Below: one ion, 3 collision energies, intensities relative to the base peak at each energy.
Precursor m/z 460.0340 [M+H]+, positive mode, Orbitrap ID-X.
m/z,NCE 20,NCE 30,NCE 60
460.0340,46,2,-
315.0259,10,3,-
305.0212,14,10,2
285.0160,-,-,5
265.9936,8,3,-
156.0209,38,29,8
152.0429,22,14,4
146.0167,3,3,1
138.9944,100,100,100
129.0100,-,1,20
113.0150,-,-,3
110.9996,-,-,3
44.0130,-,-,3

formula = C18H11Cl2F4N5O
smiles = O=C(NC(=Nc1cc(C(F)(F)F)[nH]n1)Nc1cc(F)cc(Cl)c1)c1cccc(Cl)c1
name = Parimifasor
